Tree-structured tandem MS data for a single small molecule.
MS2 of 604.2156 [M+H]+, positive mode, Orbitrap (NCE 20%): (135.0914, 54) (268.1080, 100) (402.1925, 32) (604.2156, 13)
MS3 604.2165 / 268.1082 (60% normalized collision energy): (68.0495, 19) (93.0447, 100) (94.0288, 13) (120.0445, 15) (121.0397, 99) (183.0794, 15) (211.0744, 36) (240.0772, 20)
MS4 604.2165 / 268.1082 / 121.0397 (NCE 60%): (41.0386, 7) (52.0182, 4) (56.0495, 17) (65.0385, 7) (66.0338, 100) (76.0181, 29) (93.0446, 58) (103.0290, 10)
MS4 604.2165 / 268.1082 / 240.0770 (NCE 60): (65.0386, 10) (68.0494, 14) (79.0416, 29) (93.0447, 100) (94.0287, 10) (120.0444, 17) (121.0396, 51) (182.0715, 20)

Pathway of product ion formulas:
C32H29F3N5O4+, minus C17H15F3N2O2 gives C15H14N3O2+, minus C2H4 gives C13H10N3O2+
Formula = C32H28F3N5O4
Smiles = CCOc1ccc(-n2c(C(C)N(Cc3cccnc3)C(=O)Cc3ccc(OC(F)(F)F)cc3)nc3ncccc3c2=O)cc1
